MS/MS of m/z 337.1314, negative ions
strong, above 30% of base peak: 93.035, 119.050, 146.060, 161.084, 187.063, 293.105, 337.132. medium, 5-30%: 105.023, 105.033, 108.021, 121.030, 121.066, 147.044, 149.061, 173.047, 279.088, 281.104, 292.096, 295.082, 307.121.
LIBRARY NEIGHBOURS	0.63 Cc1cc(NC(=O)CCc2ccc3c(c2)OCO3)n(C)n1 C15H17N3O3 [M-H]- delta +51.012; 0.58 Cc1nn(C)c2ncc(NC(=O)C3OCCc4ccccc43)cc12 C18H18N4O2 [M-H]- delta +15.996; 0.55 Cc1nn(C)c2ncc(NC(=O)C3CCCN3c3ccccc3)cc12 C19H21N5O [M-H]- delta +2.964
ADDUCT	[M-H]-
CANDIDATE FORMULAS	C11H24ClN6O2P (0.0 ppm), C17H26Cl2F2 (+2.1 ppm), C18H18N4O3 (+2.3 ppm), C16H15FN8 (-5.0 ppm); 52 CHNOPSFCl formulas within 10 ppm
FORMULA	C18H18N4O3
FRAGMENTS	307.121 C17H15N4O2-, 293.105 C16H13N4O2-, 187.063 C9H7N4O-, 161.084 C8H9N4-, 146.060 C9H8NO-, 121.030 C7H5O2-, 119.050 C8H7O-, 93.035 C6H5O-
NEUTRAL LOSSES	CH2O (formaldehyde) to 307.121
GROUPS	amide, benzene ring, pyridine, pyrazole
SMILES	Cc1nn(C)c2ncc(NC(=O)c3ccc4c(c3)OCCCO4)cc12
INSTRUMENT	Bruker timsTOF Pro 2
COLLISION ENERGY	40 eV
CCS	190.4
